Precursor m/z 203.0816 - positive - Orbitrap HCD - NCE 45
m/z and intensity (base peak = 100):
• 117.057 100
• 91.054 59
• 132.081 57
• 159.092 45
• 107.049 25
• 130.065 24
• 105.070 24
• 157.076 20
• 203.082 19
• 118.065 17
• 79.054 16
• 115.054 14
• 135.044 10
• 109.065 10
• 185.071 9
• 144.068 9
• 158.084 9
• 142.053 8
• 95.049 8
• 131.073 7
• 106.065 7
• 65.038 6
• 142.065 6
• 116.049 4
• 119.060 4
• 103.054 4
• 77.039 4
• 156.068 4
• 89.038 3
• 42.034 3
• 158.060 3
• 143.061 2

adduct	[M+H]+
formula	C11H10N2O2
fragments	159.092 C10H11N2+, 107.049 C7H7O+, 91.054 C7H7+
neutral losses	CO2 (carbon dioxide) to 159.092
groups	carboxylic acid; benzene ring; pyrazole
smiles	Cc1cc(C(=O)O)ccc1-n1cccn1
